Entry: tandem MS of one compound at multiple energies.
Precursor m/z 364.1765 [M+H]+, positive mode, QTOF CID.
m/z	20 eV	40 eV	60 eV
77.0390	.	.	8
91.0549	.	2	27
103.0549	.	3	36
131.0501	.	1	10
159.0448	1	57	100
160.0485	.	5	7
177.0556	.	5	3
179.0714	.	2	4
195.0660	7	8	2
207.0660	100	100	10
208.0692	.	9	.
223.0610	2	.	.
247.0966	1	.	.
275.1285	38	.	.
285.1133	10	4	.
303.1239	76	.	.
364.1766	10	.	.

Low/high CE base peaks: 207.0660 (C11H11O4+) / 159.0448 (C10H7O2+).
Identify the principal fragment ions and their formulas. 303.1239 C17H19O5+, 285.1133 C17H17O4+, 275.1285 C16H19O4+, 207.0660 C11H11O4+, 159.0448 C10H7O2+, 103.0549 C8H7+, 91.0549 C7H7+. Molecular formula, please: C19H25NO6. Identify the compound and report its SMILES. CCONC(=O)CCC(C)=CCc1c(O)c2c(c(C)c1OC)COC2=O.
